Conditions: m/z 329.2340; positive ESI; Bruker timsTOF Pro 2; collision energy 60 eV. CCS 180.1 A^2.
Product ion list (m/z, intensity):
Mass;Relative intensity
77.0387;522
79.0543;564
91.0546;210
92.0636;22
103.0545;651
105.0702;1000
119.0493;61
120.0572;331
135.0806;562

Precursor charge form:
[M+H]+
Calculate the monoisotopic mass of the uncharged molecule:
328.2263
What's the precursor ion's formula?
C19H29N4O+
Formula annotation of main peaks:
135.0806 C9H11O+, 105.0702 C8H9+, 103.0545 C8H7+, 79.0543 C6H7+, 77.0387 C6H5+
m/z 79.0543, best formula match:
C6H7+
Interpret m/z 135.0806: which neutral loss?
C10H18N4
Is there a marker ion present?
91.0546 = benzyl/tropylium; 77.0387 = phenyl
Predicted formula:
C19H28N4O
Total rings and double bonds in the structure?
8
Notes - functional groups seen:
methoxy, tertiary amine, benzene ring, piperidine
Molecular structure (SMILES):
O(C)c1ccc(CCN2CCCC(Cn3nc(C)nc3C)C2)cc1
